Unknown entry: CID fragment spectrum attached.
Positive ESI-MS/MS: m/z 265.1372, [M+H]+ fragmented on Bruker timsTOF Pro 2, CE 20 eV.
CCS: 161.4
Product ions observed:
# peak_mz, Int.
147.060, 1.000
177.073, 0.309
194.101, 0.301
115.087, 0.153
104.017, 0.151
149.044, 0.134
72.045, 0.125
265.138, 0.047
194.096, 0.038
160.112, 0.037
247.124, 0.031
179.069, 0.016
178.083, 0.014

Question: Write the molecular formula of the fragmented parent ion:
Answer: C14H21N2OS+
Question: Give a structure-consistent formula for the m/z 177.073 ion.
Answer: C11H13S+
Question: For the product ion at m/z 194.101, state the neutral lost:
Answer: C3H5NO
Question: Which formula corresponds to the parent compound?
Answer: C14H20N2OS
Question: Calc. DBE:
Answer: 6
Question: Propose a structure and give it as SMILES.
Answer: C(C)(N)C(=O)N1CCSC(C)C1c1ccccc1
